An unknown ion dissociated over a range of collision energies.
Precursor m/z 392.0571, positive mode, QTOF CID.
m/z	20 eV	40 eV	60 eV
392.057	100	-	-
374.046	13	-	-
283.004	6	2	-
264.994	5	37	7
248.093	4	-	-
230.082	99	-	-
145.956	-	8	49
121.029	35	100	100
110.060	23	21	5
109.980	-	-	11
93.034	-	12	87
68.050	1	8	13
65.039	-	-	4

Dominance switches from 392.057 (C18H16Cl2N3O3+) to 121.029 (C7H5O2+) across the collision energy range.
adduct	[M+H]+
fragments	374.046 C18H14Cl2N3O2+, 264.994 C12H7Cl2N2O+, 230.082 C13H12NO3+, 145.956 C5H2Cl2N+, 121.029 C7H5O2+, 110.060 C6H8NO+, 109.980 C5HClN+, 93.034 C6H5O+
formula	C18H15Cl2N3O3
smiles	Cc1noc(C)c1COc1cccc(C(=O)Nc2cc(Cl)c(Cl)cn2)c1
